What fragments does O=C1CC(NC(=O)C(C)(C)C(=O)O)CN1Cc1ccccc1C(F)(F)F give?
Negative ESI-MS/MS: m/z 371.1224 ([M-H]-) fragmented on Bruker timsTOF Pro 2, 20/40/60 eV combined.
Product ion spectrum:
- high, above 30% of base peak: 86.0614 [C4H8NO-]	240.0646 [C12H9F3NO-]
- mid, 5-30%: 159.0433 [C8H6F3-]	241.0620
- low, below 5%: 81.0219 [C4H3NO-]	200.0516 [C12H7FNO-]	327.1321 [C16H18F3N2O2-]	371.1222 [C17H18F3N2O4-]
Collision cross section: 179.9
